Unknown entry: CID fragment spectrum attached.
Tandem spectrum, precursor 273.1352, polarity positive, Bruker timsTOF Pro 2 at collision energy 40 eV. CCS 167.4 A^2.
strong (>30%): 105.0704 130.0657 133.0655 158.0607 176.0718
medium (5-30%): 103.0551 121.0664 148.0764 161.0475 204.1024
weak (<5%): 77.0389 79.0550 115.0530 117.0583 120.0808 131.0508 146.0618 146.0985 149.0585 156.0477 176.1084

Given [M+H]+, one obtains M = 273.1352 - 1.0073 = 272.1279 Da.
With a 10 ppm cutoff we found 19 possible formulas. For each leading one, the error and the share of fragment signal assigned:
C6H18ClFN8O +1.1 ppm, 53%
C14H16N4O2 +2.2 ppm, 99%
C9H17ClN8 +5.3 ppm, 91%
C9H16F4N4O +7.0 ppm, 55%
Since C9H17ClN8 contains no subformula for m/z 146.0985, and C14H16N4O2 yields C10H12N+, the latter is preferred.
C14H16N4O2 accounts for the largest share of fragment intensity and is selected (+2.2 ppm, RDBE 9).
So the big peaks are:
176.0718 C10H10NO2+, loss of C4H7N3
158.0607 C10H8NO+, loss of C4H9N3O
133.0655 C9H9O+, loss of C5H8N4O
130.0657 C9H8N+, loss of C5H9N3O2
105.0704 C8H9+, loss of C6H8N4O2
Substructures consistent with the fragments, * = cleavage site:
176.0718 *C(=O)N1CCc2ccc(O)cc2C1
158.0607 *C(=O)N1CCc2ccc(*)cc2C1
133.0655 *CCc1ccc(O)cc1C*
130.0657 *c1ccc2c(c1)CN(*)CC2
Final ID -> O=C(CCn1ccnn1)N1CCc2ccc(O)cc2C1 | C14H16N4O2
